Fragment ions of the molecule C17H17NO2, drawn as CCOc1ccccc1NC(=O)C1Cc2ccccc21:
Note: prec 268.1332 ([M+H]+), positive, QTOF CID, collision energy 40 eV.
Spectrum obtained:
> 30 %: 103.0546 [C8H7+] | 5–30 %: 77.0390 [C6H5+],92.0500 [C6H6N+] | ≤ 5 %: 167.0855,120.0452 [C7H6NO+],194.0967 [C14H12N+],136.0396 [C7H6NO2+],148.0396 [C8H6NO2+]
